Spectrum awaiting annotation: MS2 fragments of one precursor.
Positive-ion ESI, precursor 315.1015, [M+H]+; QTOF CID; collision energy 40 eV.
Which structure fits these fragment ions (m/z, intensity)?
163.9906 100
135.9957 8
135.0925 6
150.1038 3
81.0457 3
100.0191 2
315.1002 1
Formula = C16H15ClN4O
Smiles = N#Cc1ccc(Cl)c(C(=O)N2CCCC(c3ccn[nH]3)C2)c1
